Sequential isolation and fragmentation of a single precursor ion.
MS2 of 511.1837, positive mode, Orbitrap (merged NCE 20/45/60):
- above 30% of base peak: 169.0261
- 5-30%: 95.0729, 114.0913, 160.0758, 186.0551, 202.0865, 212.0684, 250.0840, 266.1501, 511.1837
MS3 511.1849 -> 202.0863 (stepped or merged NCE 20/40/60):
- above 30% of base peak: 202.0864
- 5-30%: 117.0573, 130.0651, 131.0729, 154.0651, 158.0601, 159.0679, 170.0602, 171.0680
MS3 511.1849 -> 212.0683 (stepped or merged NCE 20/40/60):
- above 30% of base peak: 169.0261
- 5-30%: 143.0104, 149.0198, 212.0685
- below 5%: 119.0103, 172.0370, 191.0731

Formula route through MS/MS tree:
C28H26F3N2O4+ -(C16H14F3NO2)-> C12H12NO2+
C28H26F3N2O4+ -(C17H17NO4)-> C11H9F3N+
1. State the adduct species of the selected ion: [M+H]+
2. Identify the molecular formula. C28H25F3N2O4
3. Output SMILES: COc1ccc2nccc(C(=O)CCC3CCN(CC#Cc4cc(F)cc(F)c4F)CC3C(=O)O)c2c1
